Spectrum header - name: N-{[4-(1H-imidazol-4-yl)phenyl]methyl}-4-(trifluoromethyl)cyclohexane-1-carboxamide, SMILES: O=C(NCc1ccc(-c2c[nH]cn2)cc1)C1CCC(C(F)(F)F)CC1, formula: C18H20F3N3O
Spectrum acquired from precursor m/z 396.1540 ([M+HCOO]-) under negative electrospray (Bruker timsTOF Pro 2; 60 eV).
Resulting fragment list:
Dominant:
194.075; 194.080 [C8H11F3NO-]
Intermediate:
154.067 [C11H8N-]
Collision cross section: 283.3
